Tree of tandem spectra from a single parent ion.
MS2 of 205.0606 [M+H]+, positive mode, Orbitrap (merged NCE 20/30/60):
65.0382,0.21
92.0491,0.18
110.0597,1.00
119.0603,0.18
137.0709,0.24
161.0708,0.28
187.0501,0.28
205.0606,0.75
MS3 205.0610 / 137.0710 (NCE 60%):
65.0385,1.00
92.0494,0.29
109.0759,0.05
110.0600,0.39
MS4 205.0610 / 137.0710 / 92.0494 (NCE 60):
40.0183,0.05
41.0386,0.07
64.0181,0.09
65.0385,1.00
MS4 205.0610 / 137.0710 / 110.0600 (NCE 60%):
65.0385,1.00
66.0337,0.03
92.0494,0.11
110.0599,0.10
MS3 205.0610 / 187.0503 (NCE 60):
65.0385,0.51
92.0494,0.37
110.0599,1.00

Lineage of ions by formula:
C10H9N2O3+, minus H2O gives C10H7N2O2+
1. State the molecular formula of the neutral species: C10H8N2O3
2. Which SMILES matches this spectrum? c1cc2ncc(C(=O)O)c(=O)n2cc1C
